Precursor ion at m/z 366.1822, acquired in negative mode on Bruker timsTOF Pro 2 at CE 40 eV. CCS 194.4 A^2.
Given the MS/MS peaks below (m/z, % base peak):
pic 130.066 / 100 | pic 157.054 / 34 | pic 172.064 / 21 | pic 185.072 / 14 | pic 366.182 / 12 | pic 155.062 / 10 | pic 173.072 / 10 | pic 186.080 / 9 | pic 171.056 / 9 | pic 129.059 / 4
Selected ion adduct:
[M-H]-
Elemental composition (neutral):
C21H25N3O3
What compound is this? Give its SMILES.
C(CNC(=O)c1c(C)[nH]c2ccccc12)(c1ccc(C)o1)N1CCOCC1
Name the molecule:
2-methyl-N-[2-(5-methylfuran-2-yl)-2-(morpholin-4-yl)ethyl]-1H-indole-3-carboxamide
